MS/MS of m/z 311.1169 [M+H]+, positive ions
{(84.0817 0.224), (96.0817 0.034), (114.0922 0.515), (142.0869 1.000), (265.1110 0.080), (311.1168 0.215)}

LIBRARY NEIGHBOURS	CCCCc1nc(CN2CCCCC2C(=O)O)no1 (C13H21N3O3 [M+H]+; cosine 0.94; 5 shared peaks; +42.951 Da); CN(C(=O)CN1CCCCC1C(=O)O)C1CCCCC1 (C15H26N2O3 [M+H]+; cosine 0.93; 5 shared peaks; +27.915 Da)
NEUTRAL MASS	310.1084
CANDIDATE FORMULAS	C8H18F4N4O2S (+3.1 ppm), C15H19ClN2O3 (+3.9 ppm), C8H13F3N8O2 (-5.6 ppm), C11H20F5O2P (-8.0 ppm), C15H22Cl2F2 (+9.5 ppm); 47 CHNOPSFCl formulas within 10 ppm
FORMULA	C15H19ClN2O3
FRAGMENTS	265.1110 C14H18ClN2O+; 142.0869 C7H12NO2+; 114.0922 C6H12NO+; 96.0817 C6H10N+; 84.0817 C5H10N+
NEUTRAL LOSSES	CH2O2 (formic acid (or H2O + CO)) to 265.1110
SMILES	c1cc(NC(=O)CCN2CCCC2(C)C(=O)O)ccc1Cl
INSTRUMENT	Bruker timsTOF Pro 2
COLLISION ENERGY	stepped 20/40/60 eV
CCS	175.9
